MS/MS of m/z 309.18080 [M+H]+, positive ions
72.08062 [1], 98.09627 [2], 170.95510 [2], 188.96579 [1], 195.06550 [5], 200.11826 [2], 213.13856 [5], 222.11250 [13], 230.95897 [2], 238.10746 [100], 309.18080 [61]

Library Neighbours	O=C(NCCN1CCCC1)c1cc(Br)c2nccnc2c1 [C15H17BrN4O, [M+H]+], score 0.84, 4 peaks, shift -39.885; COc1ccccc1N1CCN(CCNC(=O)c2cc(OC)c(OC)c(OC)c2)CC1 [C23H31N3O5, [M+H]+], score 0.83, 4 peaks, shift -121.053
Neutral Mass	308.1736
Formula	C16H24N2O4
Fragments	238.10746 C12H16NO4+; 222.11250 C12H16NO3+; 195.06550 C10H11O4+
Smiles	COc1cc(C(=O)NCCN2CCCC2)cc(OC)c1OC
Name	3,4,5-trimethoxy-N-[2-(1-pyrrolidinyl)ethyl]benzamide
Instrument	Orbitrap ID-X
Collision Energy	NCE 20
